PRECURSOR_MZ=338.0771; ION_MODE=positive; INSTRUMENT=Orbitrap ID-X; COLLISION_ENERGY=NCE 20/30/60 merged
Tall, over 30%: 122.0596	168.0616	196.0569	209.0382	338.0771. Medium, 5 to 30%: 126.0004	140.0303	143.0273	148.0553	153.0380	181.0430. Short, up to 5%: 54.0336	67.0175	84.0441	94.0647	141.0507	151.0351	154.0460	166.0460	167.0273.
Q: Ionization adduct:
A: [M+H]+
Q: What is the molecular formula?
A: C15H13F2N3O2S
Q: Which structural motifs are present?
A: amide, thioether, benzene ring, pyrimidine, aryl fluoride
Q: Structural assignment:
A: Cc1cc(=O)n2c(n1)SCC2CC(=O)Nc1ccc(F)c(F)c1
